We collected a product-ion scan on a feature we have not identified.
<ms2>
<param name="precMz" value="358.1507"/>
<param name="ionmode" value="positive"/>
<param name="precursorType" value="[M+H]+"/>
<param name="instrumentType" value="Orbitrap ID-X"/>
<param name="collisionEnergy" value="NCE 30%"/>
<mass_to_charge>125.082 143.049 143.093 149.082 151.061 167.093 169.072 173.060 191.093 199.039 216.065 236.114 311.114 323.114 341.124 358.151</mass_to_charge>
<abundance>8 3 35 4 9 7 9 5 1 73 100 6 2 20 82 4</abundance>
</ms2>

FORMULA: C17H19N5O4
GROUPS: amide; alcohol; aniline nitrogen; benzene ring
SMILES: CC1=C(C(N)=O)C(c2ccc3c(c2)OCO3)n2nc(CCCO)nc2N1
